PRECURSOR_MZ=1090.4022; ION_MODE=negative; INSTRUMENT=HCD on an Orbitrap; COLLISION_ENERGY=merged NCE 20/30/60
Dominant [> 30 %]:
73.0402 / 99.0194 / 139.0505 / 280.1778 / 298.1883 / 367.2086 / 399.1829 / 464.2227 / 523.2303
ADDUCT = [M+Cl]-
FORMULA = C46H65N13O12S2
CLASS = Carboxylic acids and derivatives / Amino acids, peptides, and analogues
SMILES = NCCCCC(NC(=O)C1CCCN1C(=O)C1CSSCC(N)C(=O)NC(Cc2ccc(O)cc2)C(=O)NC(Cc2ccccc2)C(=O)NC(CCC(N)=O)C(=O)NC(CC(N)=O)C(=O)N1)C(=O)NCC(N)=O
NAME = Lypressin
